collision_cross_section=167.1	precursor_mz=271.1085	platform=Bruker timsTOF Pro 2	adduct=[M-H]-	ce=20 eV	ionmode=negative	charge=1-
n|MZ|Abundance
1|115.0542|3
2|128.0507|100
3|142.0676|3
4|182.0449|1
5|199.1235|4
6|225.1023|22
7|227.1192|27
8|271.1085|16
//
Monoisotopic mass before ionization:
272.1161
Give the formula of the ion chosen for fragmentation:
C15H15N2O3-
Fragment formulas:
227.1192 C14H15N2O-; 225.1023 C14H13N2O-; 128.0507 C9H6N-
What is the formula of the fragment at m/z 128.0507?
C9H6N-
What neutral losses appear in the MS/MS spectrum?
CO2 (carbon dioxide) to 227.1192; CH2O2 (formic acid (or H2O + CO)) to 225.1023
Formula:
C15H16N2O3
Note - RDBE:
9
Detected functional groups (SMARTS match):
carboxylic acid, amide, benzene ring, pyridine
What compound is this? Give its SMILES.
C(CC)N(CC(=O)O)C(=O)c1cccc2ccncc12
